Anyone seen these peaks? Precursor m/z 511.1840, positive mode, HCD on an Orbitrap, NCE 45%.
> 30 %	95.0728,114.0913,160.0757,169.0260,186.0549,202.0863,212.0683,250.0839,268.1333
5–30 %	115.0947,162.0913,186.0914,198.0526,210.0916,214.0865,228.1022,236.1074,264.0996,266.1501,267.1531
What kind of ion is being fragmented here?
[M+H]+
What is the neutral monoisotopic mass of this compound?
510.1766
Which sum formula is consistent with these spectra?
C28H25F3N2O4
Structure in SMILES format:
OC(=O)C1CN(CC#Cc2cc(F)cc(F)c2F)CCC1CCC(=O)c1ccnc2ccc(OC)cc12
